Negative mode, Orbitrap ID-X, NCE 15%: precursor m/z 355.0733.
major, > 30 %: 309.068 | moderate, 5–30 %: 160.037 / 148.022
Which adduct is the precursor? [M+HCOO]-. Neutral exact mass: 310.0752. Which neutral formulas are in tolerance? C15H13F3N2S (-0.2 ppm), C11H19ClN2O4S (-1.0 ppm), C14H12F2N2O4 (-4.6 ppm); 34 CHNOPSFCl formulas within 5 ppm. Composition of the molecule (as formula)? C15H13F3N2S. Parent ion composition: C16H14F3N2O2S-. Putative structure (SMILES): FC(F)(F)c1cccc(NC(=S)NCc2ccccc2)c1.
